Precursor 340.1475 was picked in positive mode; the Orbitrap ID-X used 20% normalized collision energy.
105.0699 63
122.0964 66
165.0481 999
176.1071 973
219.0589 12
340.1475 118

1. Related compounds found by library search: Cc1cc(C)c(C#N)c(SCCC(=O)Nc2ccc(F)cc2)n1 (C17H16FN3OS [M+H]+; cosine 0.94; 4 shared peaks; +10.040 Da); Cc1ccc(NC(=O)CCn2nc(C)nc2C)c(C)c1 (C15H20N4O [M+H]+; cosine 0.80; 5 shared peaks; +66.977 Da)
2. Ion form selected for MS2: [M+H]+
3. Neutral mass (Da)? 339.1405
4. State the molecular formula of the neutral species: C19H21N3OS
5. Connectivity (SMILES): Cc1cc(C)c(C#N)c(SCCC(=O)NCCc2ccccc2)n1
